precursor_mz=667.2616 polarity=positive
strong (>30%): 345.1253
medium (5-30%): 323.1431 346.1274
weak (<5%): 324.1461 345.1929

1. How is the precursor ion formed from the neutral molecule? [2M+Na]+
2. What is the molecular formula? C16H22N2O3S
3. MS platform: Bruker timsTOF Pro 2
4. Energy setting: 20/40/60 eV combined
5. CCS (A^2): 269.3
